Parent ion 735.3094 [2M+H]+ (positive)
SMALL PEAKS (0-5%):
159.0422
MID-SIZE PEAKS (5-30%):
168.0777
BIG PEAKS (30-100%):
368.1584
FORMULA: C18H20F3N3O2
PRECURSOR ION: C36H41F6N6O4+
FRAGMENTS: 368.1584 C18H21F3N3O2+
INSTRUMENT: Bruker timsTOF Pro 2
COLLISION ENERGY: 40 eV
CCS: 254.6
